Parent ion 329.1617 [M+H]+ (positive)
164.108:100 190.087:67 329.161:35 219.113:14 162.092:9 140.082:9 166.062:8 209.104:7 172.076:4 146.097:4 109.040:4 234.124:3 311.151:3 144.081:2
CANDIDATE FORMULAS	C10H20N10OS (+0.6 ppm), C17H20N4O3 (+2.7 ppm), C12H21ClN8O (+5.3 ppm), C14H30ClO4P (-7.9 ppm), C12H18F2N8O (-8.4 ppm); 43 CHNOPSFCl formulas within 10 ppm
FORMULA	C17H20N4O3
NAME	N-[(3-cyclopropyl-1,2,4-oxadiazol-5-yl)methyl]-2-phenylmorpholine-4-carboxamide
SMILES	O=C(NCc1nc(C2CC2)no1)N1CCOC(c2ccccc2)C1
INSTRUMENT	Bruker timsTOF Pro 2
COLLISION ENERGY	20 eV
CCS	181.4
